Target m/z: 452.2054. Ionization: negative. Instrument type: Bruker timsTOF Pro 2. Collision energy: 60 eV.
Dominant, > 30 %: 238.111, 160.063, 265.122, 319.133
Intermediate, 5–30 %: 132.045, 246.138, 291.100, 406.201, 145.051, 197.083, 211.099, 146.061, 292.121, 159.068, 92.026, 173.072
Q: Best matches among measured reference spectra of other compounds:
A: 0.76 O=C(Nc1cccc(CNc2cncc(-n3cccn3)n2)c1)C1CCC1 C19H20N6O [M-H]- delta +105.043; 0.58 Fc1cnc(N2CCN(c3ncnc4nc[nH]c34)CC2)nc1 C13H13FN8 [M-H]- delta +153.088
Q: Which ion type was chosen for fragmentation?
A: [M+HCOO]-
Q: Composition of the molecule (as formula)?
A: C21H25N7O2
Q: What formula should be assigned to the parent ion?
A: C22H26N7O4-
Q: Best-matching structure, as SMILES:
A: O=C(CCN1CCOCC1)Nc1cccc(CNc2cncc(-n3cccn3)n2)c1
